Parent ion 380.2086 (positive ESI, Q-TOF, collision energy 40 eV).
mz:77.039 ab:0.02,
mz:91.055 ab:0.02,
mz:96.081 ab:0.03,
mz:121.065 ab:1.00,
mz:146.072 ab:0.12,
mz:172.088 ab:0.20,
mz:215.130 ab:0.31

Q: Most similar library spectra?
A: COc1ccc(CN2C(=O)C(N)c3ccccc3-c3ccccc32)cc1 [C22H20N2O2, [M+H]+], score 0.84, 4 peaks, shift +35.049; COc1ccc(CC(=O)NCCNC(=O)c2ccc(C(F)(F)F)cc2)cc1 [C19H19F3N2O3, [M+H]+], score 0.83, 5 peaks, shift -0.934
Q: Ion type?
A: [M+H]+
Q: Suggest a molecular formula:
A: C21H25N5O2
Q: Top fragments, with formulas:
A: 215.130 C12H15N4+; 172.088 C10H10N3+; 146.072 C8H8N3+; 121.065 C8H9O+
Q: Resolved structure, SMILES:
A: COc1ccc(CNC(=O)CN2CCCC(c3nnc4ccccn34)C2)cc1
